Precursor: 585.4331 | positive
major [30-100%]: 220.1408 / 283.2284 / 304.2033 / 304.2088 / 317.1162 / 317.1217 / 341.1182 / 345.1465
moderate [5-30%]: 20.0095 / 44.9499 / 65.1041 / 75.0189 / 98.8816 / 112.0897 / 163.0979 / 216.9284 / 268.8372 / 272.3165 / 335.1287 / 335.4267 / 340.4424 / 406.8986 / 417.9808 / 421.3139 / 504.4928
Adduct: [2M+Na]+
Neutral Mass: 281.2216
Formula: C14H27N5O
Fragments: 304.2088 C14H27N5NaO+, 163.0979 C8H11N4+
Groups: amide
Smiles: CC(C(=O)NC(C)C(C)(C)C)n1nnnc1C(C)(C)C
Name: 2-(5-tert-butyl-1H-1,2,3,4-tetrazol-1-yl)-N-(3,3-dimethylbutan-2-yl)propanamide
Instrument: Bruker timsTOF Pro 2
Collision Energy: 20/40/60 eV combined
Ccs: 242.5
